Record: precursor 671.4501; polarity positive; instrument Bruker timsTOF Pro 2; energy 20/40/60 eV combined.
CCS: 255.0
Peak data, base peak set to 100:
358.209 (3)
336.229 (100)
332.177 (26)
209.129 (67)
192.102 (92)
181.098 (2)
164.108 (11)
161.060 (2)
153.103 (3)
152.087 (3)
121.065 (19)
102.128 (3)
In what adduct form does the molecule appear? [2M+H]+
What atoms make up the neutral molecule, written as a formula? C18H29N3O3
Resolved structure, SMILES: CCC(NC(=O)NCc1cccc(OCC(=O)N(C)C)c1)C(C)C
Annotated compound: N,N-dimethyl-2-[3-({[(2-methylpentan-3-yl)carbamoyl]amino}methyl)phenoxy]acetamide
